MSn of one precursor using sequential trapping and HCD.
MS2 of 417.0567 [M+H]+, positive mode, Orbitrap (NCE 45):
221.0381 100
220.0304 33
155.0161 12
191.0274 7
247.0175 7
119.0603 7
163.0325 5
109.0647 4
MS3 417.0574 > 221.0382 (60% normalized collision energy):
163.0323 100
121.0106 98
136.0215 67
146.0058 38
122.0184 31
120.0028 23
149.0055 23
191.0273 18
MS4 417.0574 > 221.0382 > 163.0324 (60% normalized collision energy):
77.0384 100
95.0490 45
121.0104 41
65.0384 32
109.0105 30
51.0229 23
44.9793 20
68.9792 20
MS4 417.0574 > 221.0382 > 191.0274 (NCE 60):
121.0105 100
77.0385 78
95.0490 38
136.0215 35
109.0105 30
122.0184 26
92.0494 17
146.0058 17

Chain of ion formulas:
C19H17N2O5S2+ -(C9H8O3S)-> C10H9N2O2S+ -(C2H2O2)-> C8H7N2S+
C19H17N2O5S2+ -(C9H8O3S)-> C10H9N2O2S+ -(CH2O)-> C9H7N2OS+
Q: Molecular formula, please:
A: C19H16N2O5S2
Q: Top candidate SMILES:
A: Cc1ccc(S(=O)(=O)CC(=O)Nc2nc(-c3ccc4c(c3)OCO4)cs2)cc1
